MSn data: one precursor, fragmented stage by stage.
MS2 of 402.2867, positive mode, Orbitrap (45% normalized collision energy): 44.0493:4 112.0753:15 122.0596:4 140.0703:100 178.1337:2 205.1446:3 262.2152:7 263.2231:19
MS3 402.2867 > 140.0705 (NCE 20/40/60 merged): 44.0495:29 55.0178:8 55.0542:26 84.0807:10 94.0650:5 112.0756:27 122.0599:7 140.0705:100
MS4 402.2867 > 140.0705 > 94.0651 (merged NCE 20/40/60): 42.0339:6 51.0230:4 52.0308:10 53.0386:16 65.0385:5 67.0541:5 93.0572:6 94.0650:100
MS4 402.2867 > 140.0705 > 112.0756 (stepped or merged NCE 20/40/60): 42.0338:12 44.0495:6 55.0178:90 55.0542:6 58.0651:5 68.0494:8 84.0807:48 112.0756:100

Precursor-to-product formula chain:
C22H36N5O2+ -(C15H26N4)-> C7H10NO2+ -(CH2O2)-> C6H8N+
C22H36N5O2+ -(C15H26N4)-> C7H10NO2+ -(CO)-> C6H10NO+
Q: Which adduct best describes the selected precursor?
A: [M+H]+
Q: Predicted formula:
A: C22H35N5O2
Q: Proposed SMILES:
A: Cc1cc(CN(CC(C)C)C(=O)C2CCN(C)C(=O)C2)nc(N2CCCCC2)n1
